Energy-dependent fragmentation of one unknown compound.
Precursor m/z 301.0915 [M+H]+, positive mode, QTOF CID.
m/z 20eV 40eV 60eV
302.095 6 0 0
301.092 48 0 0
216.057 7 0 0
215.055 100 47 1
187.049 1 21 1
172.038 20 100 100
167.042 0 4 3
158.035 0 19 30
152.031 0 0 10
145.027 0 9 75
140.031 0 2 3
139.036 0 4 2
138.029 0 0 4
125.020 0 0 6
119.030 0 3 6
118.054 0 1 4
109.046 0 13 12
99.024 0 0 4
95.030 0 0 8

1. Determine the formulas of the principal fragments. 215.055 C8H6F3N4+; 145.027 C7H4F3+
2. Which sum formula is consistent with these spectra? C12H11F3N4O2
3. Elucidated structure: CCC(C(=O)O)n1nnc(-c2cccc(C(F)(F)F)c2)n1
4. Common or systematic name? 2-{5-[3-(trifluoromethyl)phenyl]-2H-1,2,3,4-tetrazol-2-yl}butanoic acid
